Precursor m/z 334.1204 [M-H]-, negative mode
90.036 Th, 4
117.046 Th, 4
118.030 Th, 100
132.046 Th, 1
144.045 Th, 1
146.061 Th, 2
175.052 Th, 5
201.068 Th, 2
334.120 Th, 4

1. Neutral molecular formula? C19H17N3O3
2. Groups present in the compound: amide, lactam, nitrile, benzene ring
3. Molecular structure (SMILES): c1cccc(C#N)c1OCC(=O)NCC1CC(=O)Nc2ccccc21
4. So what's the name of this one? 2-(2-cyanophenoxy)-N-[(2-oxo-1,2,3,4-tetrahydroquinolin-4-yl)methyl]acetamide
5. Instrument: Bruker timsTOF Pro 2
6. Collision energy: 20/40/60 eV combined
7. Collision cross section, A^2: 178.1
